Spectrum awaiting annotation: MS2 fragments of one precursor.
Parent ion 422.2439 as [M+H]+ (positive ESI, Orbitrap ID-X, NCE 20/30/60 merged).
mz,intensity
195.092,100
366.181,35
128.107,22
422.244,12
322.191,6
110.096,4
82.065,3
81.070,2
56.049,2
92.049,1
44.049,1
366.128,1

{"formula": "C25H31N3O3", "smiles": "CC(C)(C)OC(=O)N1CCC(C(CO)n2c(-c3ccccc3)nc3ccccc32)CC1"}
